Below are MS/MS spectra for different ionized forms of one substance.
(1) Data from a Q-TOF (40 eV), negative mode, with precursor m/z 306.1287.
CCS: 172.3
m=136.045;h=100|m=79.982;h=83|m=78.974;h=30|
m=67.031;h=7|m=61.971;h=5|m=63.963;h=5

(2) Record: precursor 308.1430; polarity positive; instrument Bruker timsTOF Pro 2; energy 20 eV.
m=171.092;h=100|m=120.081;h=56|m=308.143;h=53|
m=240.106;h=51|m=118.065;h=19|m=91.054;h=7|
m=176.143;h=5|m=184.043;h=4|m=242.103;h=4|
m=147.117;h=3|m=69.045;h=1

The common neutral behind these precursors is 307.1360 from 306.1287 as [M-H]-, 307.1357 from 308.1430 as [M+H]+.
Q: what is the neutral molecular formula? C15H21N3O2S
Fragment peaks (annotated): from the [M+H]+ precursor, 240.106 C12H18NO2S+, 171.092 C11H11N2+, 120.081 C8H10N+, 118.065 C8H8N+, 91.054 C7H7+
2D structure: C(CC)CS(=O)(=O)NCc1ccccc1Cn1cccn1
Compound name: N-({2-[(1H-pyrazol-1-yl)methyl]phenyl}methyl)butane-1-sulfonamide
